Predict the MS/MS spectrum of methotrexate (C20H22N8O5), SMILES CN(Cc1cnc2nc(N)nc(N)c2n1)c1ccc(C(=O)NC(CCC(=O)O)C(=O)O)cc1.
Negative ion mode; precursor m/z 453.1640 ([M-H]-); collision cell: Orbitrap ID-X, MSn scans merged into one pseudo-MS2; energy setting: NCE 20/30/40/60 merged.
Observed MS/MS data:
less abundant, 5-30% at m/z 41.0142	149.0713	161.0713	162.0792	191.1181	409.1727.
abundant, 30-100% at m/z 106.0658	132.0436	150.0554	174.0652	324.1201	453.1618.
